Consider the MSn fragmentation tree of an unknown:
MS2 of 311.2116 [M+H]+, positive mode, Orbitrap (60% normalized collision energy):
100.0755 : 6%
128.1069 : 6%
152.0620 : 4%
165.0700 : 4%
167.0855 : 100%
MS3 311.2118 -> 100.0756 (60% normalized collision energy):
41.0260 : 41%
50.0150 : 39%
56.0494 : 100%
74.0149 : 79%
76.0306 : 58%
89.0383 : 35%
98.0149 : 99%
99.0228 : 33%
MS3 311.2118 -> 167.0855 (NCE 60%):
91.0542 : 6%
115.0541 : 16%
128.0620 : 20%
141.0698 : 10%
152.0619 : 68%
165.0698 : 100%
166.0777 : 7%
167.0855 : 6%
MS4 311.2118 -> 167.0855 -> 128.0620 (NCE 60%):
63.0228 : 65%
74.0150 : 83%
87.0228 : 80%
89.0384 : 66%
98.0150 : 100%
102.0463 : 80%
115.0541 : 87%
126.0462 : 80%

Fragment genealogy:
C20H27N2O+ -(C15H17N)-> C5H10NO+
C20H27N2O+ -(C7H16N2O)-> C13H11+ -(C3H3)-> C10H8+
{"formula": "C20H26N2O", "name": "N-(biphenyl-4-ylmethyl)-3-(morpholin-4-yl)propan-1-amine", "smiles": "c1ccc(-c2ccc(CNCCCN3CCOCC3)cc2)cc1"}
